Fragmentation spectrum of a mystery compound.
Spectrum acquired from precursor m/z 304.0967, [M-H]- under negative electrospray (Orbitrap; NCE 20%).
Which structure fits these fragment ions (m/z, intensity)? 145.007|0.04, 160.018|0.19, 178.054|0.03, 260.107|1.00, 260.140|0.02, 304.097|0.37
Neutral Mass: 305.1045
Precursor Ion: C11H18N3O5S-
Fragments: 260.107 C10H18N3O3S-, 160.018 C4H6N3O2S-, 145.007 C4H5N2O2S-
Neutral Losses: CO2 (carbon dioxide) to 260.107
Formula: C11H19N3O5S
Rdbe: 4
Groups: carboxylic acid, alcohol, sulfonamide, pyrazole
Smiles: CC(C)C(C)(O)CNS(=O)(=O)c1cnn(CC(=O)O)c1
